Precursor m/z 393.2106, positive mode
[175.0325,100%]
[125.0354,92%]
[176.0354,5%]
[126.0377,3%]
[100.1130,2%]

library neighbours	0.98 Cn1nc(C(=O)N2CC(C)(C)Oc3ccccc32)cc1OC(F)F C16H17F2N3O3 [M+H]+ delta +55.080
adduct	[M+H]+
neutral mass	392.2024
candidate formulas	C15H29F5N4S (0.0 ppm), C18H31F2N2O3P (-1.8 ppm), C20H26F2N4O2 (+2.4 ppm), C18H34FN2O2PS (-7.5 ppm); 77 CHNOPSFCl formulas within 10 ppm
formula	C20H26F2N4O2
groups	amide; tertiary amine; benzene ring; piperidine; pyrazole
smiles	CC1CCN(C(CNC(=O)c2cc(OC(F)F)n(C)n2)c2ccccc2)CC1
instrument	Bruker timsTOF Pro 2
collision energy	60 eV
ccs	196.3
